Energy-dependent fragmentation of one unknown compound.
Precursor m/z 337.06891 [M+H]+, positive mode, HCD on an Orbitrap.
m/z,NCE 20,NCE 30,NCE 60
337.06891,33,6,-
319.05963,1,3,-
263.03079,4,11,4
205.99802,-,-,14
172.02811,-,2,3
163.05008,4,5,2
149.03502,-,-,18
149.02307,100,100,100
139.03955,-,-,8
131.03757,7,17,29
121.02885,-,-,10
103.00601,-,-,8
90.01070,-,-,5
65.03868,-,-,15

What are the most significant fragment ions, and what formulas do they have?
149.03502 C7H5N2O2+, 149.02307 C8H5O3+, 131.03757 C5H8ClN2+, 65.03868 C5H5+
Which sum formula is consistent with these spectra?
C14H13ClN4O4
SMILES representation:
Cc1nn(C)c(C(=O)NNC(=O)c2ccc3c(c2)OCO3)c1Cl
